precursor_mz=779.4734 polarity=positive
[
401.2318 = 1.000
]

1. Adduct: [2M+Na]+
2. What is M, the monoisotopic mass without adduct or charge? 378.2420
3. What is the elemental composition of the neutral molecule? C23H30N4O
4. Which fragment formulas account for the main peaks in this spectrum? 401.2318 C23H30N4NaO+
5. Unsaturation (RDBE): 11
6. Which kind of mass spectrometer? Bruker timsTOF Pro 2
7. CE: 40 eV
8. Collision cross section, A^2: 286.8
